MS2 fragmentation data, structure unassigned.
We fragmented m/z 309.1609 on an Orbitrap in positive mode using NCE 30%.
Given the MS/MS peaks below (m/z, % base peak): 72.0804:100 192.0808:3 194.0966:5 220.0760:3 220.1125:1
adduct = [M+H]+
formula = C19H20N2O2
groups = ester, tertiary amine, benzene ring, pyridine
smiles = CN(C)CCOC(=O)C1c2ccccc2C=Cc2ncccc21
